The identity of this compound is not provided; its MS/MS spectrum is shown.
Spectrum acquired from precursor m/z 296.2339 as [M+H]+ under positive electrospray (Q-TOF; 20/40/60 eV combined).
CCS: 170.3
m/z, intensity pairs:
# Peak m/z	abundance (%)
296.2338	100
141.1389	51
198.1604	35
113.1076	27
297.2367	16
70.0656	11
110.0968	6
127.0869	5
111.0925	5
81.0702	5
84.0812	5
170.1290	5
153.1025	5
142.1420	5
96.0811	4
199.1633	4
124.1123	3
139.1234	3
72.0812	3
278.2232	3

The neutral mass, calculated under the [M+H]+ assumption, is 296.2339 - 1.0073 = 295.2266 Da.
10 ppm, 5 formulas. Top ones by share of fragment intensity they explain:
C9H29N9S -0.1 ppm, 48%
C16H29N3O2 +2.2 ppm, 86%
C9H26FN9O +7.4 ppm, 48%
m/z 278.2232 fits C16H29N3O2 (as C16H28N3O+) and rules out C9H29N9S.
Final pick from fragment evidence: C16H29N3O2, at +2.2 ppm, RDBE 4.
Interpreting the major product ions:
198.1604 C10H20N3O+, loss of C6H10O
141.1389 C8H17N2+, loss of C8H13NO2
113.1076 C6H13N2+, loss of C10H17NO2
110.0968 C7H12N+, loss of C9H18N2O2
70.0656 C4H8N+, loss of C12H22N2O2; pyrrolinium (proline/pyrrolidine immonium)
Rough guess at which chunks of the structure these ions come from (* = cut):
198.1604 *NCC(=O)N1CCC(N2CCCC2)C1
141.1389 *N1CCC(N2CCCC2)C1
70.0656 *N1CCCC1
Structure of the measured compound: N-(2-{[1,3'-bipyrrolidin]-1'-yl}-2-oxoethyl)-4-methylpentanamide, C16H29N3O2, CC(C)CCC(=O)NCC(=O)N1CCC(N2CCCC2)C1.
